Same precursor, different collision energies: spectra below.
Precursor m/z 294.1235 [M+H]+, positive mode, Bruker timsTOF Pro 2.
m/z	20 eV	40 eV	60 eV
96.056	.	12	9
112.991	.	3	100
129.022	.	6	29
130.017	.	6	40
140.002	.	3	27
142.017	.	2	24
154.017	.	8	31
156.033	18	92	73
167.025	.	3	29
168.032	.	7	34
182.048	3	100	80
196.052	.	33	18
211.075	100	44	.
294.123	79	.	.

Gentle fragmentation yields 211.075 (C9H12ClN4+) as the main ion, while stronger fragmentation makes 112.991 (C4H2ClN2+) the main ion.
{"formula": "C12H16ClN7", "smiles": "c1(Cl)cnc(N2CCN(Cc3n[nH]c(C)n3)CC2)nc1"}
